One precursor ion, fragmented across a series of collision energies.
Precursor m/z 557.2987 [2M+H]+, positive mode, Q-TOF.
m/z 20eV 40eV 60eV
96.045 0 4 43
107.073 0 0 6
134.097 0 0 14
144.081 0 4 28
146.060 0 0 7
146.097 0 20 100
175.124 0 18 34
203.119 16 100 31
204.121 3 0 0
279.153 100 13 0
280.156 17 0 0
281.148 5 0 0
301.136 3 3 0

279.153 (C15H23N2OS+) dominates at low energy and 146.097 (C10H12N+) at high energy.
Question: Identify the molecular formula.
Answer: C15H22N2OS
Question: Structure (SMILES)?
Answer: C1(Nc2cccc(CSC(C)C)c2)CCN(C)C1=O
